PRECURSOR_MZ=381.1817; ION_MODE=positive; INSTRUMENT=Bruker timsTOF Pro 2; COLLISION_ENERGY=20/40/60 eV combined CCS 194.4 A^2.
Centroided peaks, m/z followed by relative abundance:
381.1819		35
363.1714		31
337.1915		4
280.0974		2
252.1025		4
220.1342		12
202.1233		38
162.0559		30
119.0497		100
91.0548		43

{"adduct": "[M+H]+", "neutral_mass": "380.1736", "precursor_ion": "C22H25N2O4+", "formula": "C22H24N2O4", "rdbe": "12", "groups": "ester, amide, benzene ring, pyridine, piperidine", "smiles": "O=C(OCc1cccc(C(=O)N2CCCCC2)c1)c1cc2c([nH]c1=O)CCC2"}
